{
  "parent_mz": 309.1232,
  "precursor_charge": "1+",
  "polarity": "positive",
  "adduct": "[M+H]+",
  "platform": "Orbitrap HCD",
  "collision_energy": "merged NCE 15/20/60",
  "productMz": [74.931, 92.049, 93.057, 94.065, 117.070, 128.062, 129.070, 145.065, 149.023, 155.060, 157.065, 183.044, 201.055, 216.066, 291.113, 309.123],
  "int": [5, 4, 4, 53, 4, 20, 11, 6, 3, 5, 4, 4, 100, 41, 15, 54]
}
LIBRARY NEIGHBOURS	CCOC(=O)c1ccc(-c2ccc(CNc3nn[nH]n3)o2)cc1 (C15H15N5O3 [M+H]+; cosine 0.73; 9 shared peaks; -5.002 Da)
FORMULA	C18H16N2O3
FRAGMENTS	291.113 C18H15N2O2+; 216.066 C12H10NO3+; 201.055 C12H9O3+; 157.065 C11H9O+; 145.065 C10H9O+; 129.070 C10H9+; 128.062 C10H8+; 94.065 C6H8N+
SMILES	O=C(O)c1cccc(-c2ccc(CNCc3cccnc3)o2)c1
NAME	3-(5-{[(3-pyridylmethyl)amino]methyl}-2-furyl)benzoic acid
